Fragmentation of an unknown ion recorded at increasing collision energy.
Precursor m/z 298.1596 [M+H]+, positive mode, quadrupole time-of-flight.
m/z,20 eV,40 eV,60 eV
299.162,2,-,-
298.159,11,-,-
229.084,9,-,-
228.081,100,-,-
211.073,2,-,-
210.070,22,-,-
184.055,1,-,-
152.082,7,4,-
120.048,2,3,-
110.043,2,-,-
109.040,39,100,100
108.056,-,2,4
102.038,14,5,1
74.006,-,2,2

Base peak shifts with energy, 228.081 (C9H14N3O2S+) first, then 109.040 (C5H5N2O+) at the top of the ramp.
1. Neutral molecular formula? C14H23N3O2S
2. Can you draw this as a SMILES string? CCC(CC)n1nc(C)cc1C(=O)N1CC[S+]([O-])CC1
